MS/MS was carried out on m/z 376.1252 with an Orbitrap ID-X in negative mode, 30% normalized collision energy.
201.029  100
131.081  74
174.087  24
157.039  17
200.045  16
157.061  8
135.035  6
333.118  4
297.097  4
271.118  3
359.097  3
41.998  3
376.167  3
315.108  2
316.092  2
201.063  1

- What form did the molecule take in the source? [M-H]-
- What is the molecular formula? C16H19N5O6
- Assign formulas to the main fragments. 200.045 C10H6N3O2-, 174.087 C6H12N3O3-, 131.081 C5H11N2O2-
- Which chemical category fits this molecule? Organic acids and derivatives / Carboxylic acids and derivatives
- Give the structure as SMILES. NC(=O)NCCCC(NC(=O)Cn1c(=O)[nH]c2ccccc2c1=O)C(=O)O
